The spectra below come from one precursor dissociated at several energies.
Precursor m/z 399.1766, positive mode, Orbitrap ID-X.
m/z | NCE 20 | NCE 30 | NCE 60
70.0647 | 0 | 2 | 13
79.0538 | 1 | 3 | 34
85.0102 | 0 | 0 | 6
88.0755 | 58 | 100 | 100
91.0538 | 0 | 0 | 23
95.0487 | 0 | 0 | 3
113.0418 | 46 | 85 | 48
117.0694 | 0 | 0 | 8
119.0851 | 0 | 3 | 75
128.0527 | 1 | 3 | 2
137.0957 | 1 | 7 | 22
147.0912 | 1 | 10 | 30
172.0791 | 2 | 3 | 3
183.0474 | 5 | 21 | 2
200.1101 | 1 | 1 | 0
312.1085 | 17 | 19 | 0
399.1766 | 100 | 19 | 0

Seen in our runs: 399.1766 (C19H31N2O3S2+) tops the low-energy scan, 88.0755 (C4H10NO+) tops the high-energy scan.
{"adduct": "[M+H]+", "fragments": "312.1085 C15H22NO2S2+; 183.0474 C9H11O2S+; 137.0957 C9H13O+; 119.0851 C9H11+; 113.0418 C6H9S+; 88.0755 C4H10NO+; 70.0647 C4H8N+", "formula": "C19H30N2O3S2", "smiles": "Cc1cc(C)c(S(=O)(=O)NCC2(N3CCOCC3)CCSCC2)cc1C"}
